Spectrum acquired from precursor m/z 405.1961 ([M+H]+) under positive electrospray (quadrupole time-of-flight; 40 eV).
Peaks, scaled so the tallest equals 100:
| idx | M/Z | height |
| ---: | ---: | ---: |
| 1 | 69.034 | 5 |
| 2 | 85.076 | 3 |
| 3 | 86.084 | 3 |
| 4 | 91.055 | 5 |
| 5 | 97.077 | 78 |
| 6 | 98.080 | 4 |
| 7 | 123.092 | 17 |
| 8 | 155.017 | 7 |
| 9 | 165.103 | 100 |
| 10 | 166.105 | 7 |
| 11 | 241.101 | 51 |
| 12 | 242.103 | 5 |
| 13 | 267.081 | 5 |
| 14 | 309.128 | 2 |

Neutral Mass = 404.1882
Fragments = 165.103 C9H13N2O+; 123.092 C7H11N2+; 97.077 C5H9N2+
Formula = C20H28N4O3S
Groups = amide; sulfonamide; benzene ring; piperazine; pyrazole
Smiles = Cc1ccc(S(=O)(=O)N2CCN(C(=O)CC(C)n3nc(C)cc3C)CC2)cc1
